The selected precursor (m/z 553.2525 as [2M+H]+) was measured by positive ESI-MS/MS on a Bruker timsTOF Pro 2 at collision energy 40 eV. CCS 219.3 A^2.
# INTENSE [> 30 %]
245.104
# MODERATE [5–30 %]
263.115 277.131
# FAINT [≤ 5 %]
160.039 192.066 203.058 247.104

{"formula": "C13H16N4O3", "smiles": "C(C)Cn1nnnc1COc1cccc(C(=O)OC)c1"}
